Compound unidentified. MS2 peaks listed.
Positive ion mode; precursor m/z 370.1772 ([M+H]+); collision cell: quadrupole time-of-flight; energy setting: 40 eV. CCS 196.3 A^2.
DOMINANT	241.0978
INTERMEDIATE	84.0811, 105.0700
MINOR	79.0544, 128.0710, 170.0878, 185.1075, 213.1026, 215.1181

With [M+H]+ as the ion type, we get M = 370.1772 - 1.0073 = 369.1699.
Note: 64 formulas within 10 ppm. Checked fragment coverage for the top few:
C13H23N9O2S +1.0 ppm, 100%
C20H23N3O4 +2.9 ppm, 99%
C10H21F2N9O4 +4.0 ppm, 100%
Result: C20H23N3O4 (+2.9 ppm, RDBE 11). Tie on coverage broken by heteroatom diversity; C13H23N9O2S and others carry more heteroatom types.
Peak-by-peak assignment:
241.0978 C14H13N2O2+, loss of C6H11NO2
185.1075 C12H13N2+, loss of C8H11NO4
105.0700 C8H9+, loss of C12H15N3O4
84.0811 C5H10N+, loss of C15H14N2O4; tetrahydropyridinium (piperidine type)
Fragmentation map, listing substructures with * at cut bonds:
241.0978 *C(=O)Nc1cccnc1Oc1cccc(C)c1C
105.0700 *c1cccc(C)c1C
84.0811 *C1CCCN(*)C1
Everything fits N-[2-(2,3-dimethylphenoxy)pyridin-3-yl]-2-(3-hydroxypiperidin-1-yl)-2-oxoacetamide, C20H23N3O4, SMILES Cc1cccc(Oc2ncccc2NC(=O)C(=O)N2CCCC(O)C2)c1C.
